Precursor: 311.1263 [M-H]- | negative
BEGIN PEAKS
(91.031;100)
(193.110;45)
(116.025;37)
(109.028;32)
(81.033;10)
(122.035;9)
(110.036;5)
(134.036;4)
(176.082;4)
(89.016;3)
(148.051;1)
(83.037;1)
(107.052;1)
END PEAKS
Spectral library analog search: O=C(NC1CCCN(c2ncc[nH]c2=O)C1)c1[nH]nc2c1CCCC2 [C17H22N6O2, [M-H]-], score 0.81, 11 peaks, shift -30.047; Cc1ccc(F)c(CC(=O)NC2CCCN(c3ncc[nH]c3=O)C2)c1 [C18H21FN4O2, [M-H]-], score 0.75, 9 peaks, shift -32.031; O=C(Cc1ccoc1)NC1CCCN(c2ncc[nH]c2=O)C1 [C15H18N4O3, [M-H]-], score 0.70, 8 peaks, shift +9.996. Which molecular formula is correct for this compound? C15H16N6O2. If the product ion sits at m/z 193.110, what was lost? C6H2N2O. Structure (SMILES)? N#Cc1c[nH]c(C(=O)NC2CCCN(c3ncc[nH]c3=O)C2)c1. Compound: 4-cyano-N-[1-(3-oxo-3,4-dihydropyrazin-2-yl)piperidin-3-yl]-1H-pyrrole-2-carboxamide. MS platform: Bruker timsTOF Pro 2. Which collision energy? 60 eV. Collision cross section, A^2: 171.8.
